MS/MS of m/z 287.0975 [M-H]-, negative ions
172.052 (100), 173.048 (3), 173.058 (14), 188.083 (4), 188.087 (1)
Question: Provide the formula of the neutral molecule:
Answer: C14H16N4OS
Question: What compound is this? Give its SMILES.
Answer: CN(C)c1ccc(C(=O)Nc2nnc(C3CC3)s2)cc1
Question: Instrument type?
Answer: Bruker timsTOF Pro 2
Question: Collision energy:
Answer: 60 eV
Question: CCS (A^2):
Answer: 176.3
